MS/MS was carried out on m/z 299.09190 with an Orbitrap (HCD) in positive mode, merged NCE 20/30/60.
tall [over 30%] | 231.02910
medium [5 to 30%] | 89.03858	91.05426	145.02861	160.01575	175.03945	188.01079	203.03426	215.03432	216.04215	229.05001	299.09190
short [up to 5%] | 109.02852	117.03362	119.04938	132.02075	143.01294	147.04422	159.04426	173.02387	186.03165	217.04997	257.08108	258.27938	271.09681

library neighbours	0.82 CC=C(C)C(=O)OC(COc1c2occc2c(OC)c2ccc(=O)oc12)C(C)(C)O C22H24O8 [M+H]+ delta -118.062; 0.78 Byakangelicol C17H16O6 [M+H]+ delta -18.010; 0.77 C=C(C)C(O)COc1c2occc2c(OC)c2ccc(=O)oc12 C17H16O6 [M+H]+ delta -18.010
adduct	[M+H-H2O]+
neutral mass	316.0947
formula	C17H16O6
neutral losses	C5H8 (isoprene (C5H8)) to 231.02910
class	Phenylpropanoids and polyketides > Coumarins and derivatives > Furanocoumarins
np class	Shikimates and Phenylpropanoids > Coumarins
groups	alcohol; methoxy; benzene ring; furan
smiles	C=C(C)C(O)COc1c2ccoc2c(OC)c2oc(=O)ccc12
name	Apaensin
reported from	Angelica dahurica
